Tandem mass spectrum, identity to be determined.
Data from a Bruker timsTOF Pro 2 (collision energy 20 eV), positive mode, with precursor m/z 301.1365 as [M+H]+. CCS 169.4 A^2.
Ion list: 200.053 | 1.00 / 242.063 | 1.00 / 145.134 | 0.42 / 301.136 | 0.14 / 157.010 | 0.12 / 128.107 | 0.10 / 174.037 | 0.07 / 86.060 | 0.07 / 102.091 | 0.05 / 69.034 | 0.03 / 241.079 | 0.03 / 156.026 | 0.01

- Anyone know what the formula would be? C14H18F2N2O3
- Substructure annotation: amide, phenol, benzene ring, aryl fluoride
- Identify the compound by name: 3-[(2,4-difluoro-6-hydroxyphenyl)formamido]-N-(propan-2-yl)butanamide
- Report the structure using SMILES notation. C(C(=O)NC(C)C)C(C)NC(=O)c1c(O)cc(F)cc1F
